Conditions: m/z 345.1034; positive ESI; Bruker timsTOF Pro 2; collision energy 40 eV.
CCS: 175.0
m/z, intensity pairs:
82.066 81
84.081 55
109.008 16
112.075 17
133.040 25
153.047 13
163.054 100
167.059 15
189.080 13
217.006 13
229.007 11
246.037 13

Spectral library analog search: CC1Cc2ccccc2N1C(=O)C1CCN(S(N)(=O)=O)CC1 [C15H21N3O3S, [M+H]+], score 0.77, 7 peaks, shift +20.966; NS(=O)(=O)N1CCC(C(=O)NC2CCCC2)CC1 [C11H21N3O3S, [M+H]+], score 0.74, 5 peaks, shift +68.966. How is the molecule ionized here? [M+H]+. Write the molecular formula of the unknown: C13H17FN4O4S. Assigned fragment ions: 153.047 C7H6FN2O+; 133.040 C7H5N2O+; 112.075 C6H10NO+; 84.081 C5H10N+; 82.066 C5H8N+. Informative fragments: 84.081 = tetrahydropyridinium (piperidine type). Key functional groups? amide, sulfonamide, benzene ring, piperidine, aryl fluoride. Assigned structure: NC(=O)c1cc(NC(=O)C2CCN(S(N)(=O)=O)CC2)ccc1F.
